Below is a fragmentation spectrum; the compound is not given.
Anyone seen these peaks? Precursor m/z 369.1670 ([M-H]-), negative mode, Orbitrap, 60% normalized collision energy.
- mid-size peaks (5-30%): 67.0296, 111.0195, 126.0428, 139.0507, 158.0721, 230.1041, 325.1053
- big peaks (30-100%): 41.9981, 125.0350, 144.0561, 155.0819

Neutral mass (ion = [M-H]-): 369.1670 + 1.0073 = 370.1743 Da.
Candidates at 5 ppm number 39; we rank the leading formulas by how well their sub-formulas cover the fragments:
C12H23N10O2P -0.1 ppm, 100%
C18H22N6O3 -2.9 ppm, 100%
C10H26N8O5S -1.1 ppm, 98%
C13H23ClN10O -0.6 ppm, 95%
C18H30N2O2S2 -1.6 ppm, 87%
Rather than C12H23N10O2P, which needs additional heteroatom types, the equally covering C18H22N6O3 is selected (-2.9 ppm, RDBE 11).
Reading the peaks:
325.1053 C15H13N6O3-, loss of C3H8
230.1041 C11H12N5O-, loss of C7H9NO2
155.0819 C7H11N2O2-, loss of C11H10N4O
144.0561 C8H6N3-, loss of C10H15N3O3
139.0507 C6H7N2O2-, loss of C12H14N4O
125.0350 C5H5N2O2-, loss of C13H16N4O
111.0195 C4H3N2O2-, loss of C14H18N4O
67.0296 C3H3N2-, loss of C15H18N4O3
41.9981 CNO-, loss of C17H21N5O2; cyanate
Likely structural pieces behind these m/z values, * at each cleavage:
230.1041 *N(*)CC(=O)NCc1ccnc(-n2ccnc2)c1
155.0819 *N1C(=O)NC(CC)(CC)C1=O
144.0561 *c1ccnc(-n2ccnc2)c1
67.0296 *n1ccnc1
The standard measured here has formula C18H22N6O3 and structure CCC1(CC)NC(=O)N(CC(=O)NCc2ccnc(-n3ccnc3)c2)C1=O.
Exact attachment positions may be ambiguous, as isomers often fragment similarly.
